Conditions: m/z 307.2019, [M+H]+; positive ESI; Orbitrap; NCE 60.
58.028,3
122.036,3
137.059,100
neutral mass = 306.1943
formula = C17H26N2O3
fragments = 137.059 C8H9O2+; 122.036 C7H6O2+
smiles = COc1cc(CNC2CCCCCC2)ccc1OCC(N)=O
name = 2-{4-[(cycloheptylamino)methyl]-2-methoxyphenoxy}acetamide
